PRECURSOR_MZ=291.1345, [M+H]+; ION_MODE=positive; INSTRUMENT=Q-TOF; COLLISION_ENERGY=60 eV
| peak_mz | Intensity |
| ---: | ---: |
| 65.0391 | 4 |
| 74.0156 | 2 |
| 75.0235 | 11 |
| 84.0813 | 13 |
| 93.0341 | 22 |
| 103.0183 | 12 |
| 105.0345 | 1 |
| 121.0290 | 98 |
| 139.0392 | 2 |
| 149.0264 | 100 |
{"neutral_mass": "290.1267", "precursor_ion": "C15H19N2O4+", "fragments": "121.0290 C7H5O2+, 103.0183 C7H3O+, 93.0341 C6H5O+, 84.0813 C5H10N+, 75.0235 C6H3+, 65.0391 C5H5+", "diagnostic_ions": "84.0813 = tetrahydropyridinium (piperidine type)", "formula": "C15H18N2O4", "rdbe": "8", "groups": "carboxylic acid, amide, benzene ring, piperidine", "smiles": "OC(=O)c1ccc(C(=O)N2CCCC(NC(C)=O)C2)cc1"}
